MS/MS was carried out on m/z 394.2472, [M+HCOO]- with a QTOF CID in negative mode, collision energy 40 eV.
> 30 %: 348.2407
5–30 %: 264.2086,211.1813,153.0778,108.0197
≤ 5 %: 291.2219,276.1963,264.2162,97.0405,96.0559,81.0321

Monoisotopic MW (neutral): 349.2478. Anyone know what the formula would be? C18H31N5O2. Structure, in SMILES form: C(=O)(CNC1CCCCC1C(C)(C)C)Nc1cnn(CC(=O)NC)c1.
